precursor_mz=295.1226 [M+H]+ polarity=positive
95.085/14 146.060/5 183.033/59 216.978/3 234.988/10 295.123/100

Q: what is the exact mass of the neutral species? 294.1150. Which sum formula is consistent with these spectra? C13H18N4O2S. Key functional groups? lactam, alcohol, thioether, pyrimidine. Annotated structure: CC1CC(Nc2ncc3c(n2)SCC(=O)N3)CCC1O. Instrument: Orbitrap ID-X. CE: NCE 20%.
